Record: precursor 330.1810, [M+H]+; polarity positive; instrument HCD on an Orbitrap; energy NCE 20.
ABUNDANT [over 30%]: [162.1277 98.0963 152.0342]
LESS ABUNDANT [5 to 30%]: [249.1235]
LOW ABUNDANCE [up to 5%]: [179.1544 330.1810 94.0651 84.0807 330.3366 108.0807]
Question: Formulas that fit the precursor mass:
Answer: C18H23N3O3 (-0.7 ppm), C10H25ClFN7O2 (-1.5 ppm), C12H24N7O2P (+2.5 ppm), C13H26F3N3OS (-3.5 ppm), C15H24FN3O4 (-4.1 ppm); 17 CHNOPSFCl formulas within 5 ppm
Question: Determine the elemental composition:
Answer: C18H23N3O3
Question: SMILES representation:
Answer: COc1cc(=O)[nH]cc1C(=O)N1CCCCCC1c1cccn1C
